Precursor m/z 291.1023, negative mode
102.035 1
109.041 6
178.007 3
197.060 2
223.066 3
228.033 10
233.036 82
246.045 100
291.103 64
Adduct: [M-H]-
Neutral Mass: 292.1091
Candidate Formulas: C14H17ClN4O (+1.7 ppm), C14H19F3OS (-4.4 ppm), C16H17FO4 (-5.2 ppm); 41 CHNOPSFCl formulas within 10 ppm
Formula: C14H17ClN4O
Smiles: CN(C)CC(NC(=O)c1cc[nH]n1)c1ccc(Cl)cc1
Instrument: Bruker timsTOF Pro 2
Collision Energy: stepped 20/40/60 eV
Ccs: 175.3
